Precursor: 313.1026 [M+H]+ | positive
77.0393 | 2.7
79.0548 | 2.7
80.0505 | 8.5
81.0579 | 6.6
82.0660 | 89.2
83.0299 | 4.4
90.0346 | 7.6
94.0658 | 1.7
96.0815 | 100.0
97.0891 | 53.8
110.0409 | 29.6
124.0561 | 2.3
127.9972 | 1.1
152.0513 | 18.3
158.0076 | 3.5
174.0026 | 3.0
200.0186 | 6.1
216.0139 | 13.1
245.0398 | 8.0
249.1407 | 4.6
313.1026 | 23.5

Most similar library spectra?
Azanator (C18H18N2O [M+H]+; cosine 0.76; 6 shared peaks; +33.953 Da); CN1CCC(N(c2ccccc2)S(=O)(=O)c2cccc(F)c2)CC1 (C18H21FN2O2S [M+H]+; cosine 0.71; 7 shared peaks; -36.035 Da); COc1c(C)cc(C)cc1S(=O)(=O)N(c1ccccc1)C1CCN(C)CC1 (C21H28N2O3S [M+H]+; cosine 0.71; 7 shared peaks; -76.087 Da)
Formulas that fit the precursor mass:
C16H21ClO2S (+0.8 ppm), C9H21ClN6S2 (-1.4 ppm), C14H17FN2O3S (+3.0 ppm), C11H21FN2O3S2 (-7.8 ppm); 57 CHNOPSFCl formulas within 10 ppm
Elemental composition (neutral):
C14H17FN2O3S
Can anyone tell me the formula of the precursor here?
C14H18FN2O3S+
Fragment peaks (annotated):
97.0891 C6H11N+, 96.0815 C6H10N+, 82.0660 C5H8N+
Rings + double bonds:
7
Which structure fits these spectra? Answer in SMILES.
CC(=O)Nc1cc(S(=O)(=O)N2CCCC3CC32)ccc1F
Which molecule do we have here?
N-(5-{2-azabicyclo[4.1.0]heptane-2-sulfonyl}-2-fluorophenyl)acetamide
MS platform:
Bruker timsTOF Pro 2
Energy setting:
stepped 20/40/60 eV
Collision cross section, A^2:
164.2
